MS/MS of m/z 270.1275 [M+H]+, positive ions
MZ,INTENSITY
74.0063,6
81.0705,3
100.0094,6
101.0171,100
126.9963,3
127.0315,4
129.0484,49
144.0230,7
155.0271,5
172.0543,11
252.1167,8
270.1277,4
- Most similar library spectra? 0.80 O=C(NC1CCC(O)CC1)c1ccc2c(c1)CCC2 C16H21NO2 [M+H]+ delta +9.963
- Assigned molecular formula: C12H19N3O2S
- Write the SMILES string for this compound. CCNc1ncc(C(=O)NC2CCCCC2O)s1
- Putative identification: 2-(ethylamino)-N-[(1R,2R)-2-hydroxycyclohexyl]-1,3-thiazole-5-carboxamide
- MS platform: Bruker timsTOF Pro 2
- Which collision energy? 40 eV
- Collision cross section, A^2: 169.9
